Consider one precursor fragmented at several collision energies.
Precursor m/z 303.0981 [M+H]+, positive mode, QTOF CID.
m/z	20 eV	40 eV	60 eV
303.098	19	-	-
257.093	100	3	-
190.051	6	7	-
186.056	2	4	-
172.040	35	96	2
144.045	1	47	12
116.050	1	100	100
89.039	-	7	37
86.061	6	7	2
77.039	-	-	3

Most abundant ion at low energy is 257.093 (C14H13N2O3+); at high energy it is 116.050 (C8H6N+).
Q: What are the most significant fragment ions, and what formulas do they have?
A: 257.093 C14H13N2O3+, 172.040 C10H6NO2+, 144.045 C9H6NO+, 116.050 C8H6N+
Q: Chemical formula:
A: C15H14N2O5
Q: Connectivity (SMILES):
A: O=C(O)C1COCCN1C(=O)c1coc(-c2ccccc2)n1
Q: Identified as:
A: 4-(2-phenyl-1,3-oxazole-4-carbonyl)morpholine-3-carboxylic acid
